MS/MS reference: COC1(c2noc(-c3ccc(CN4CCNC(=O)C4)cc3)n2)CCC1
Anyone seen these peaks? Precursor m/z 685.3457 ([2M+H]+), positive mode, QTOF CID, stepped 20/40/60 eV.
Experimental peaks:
116.0502 -> 65; 159.0557 -> 42; 215.0815 -> 110; 243.1136 -> 219; 311.1519 -> 231; 315.1813 -> 101; 343.1776 -> 1000
Collision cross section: 258.7
